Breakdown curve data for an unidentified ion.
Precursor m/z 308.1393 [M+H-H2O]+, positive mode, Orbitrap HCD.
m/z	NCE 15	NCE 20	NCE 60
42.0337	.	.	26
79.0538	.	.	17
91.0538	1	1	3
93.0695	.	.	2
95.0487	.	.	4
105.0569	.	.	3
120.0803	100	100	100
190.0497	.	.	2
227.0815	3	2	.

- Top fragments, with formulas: 120.0803 C8H10N+; 79.0538 C6H7+; 42.0337 C2H4N+
- Chemical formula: C18H19N3O3
- Annotation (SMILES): Cn1cccc1C(O)CCNC(=O)c1cc(-c2ccccc2)on1
